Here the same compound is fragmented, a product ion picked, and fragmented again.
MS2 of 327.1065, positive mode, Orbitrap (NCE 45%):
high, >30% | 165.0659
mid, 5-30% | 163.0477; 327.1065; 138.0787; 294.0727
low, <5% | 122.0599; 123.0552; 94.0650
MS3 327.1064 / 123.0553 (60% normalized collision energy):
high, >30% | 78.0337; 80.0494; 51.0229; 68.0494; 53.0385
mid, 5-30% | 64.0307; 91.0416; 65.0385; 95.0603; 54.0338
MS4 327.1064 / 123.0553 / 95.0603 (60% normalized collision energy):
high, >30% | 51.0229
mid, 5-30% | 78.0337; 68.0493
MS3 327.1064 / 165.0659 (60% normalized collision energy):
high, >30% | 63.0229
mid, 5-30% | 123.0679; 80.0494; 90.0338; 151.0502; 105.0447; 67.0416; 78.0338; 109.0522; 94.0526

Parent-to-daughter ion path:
C14H14F3N4O2+, minus C8H7F3N2O gives C6H7N2O+, minus CO gives C5H7N2+
C14H14F3N4O2+, minus C6H5F3N2 gives C8H9N2O2+
PRECURSOR_TYPE: [M+H]+. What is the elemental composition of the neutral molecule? C14H13F3N4O2. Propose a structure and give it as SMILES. c1cnc(OC)cc1CNC(=O)c1cc(C(F)(F)F)nc(C)n1.
